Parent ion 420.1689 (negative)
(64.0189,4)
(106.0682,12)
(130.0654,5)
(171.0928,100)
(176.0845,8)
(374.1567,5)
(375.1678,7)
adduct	[M+HCOO]-
formula	C21H21N5O2
smiles	Cc1cccc(-n2ncc(C(=O)Nc3cccc(N4CCNC4=O)c3)c2C)c1
instrument	Bruker timsTOF Pro 2
collision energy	40 eV
ccs	208.4
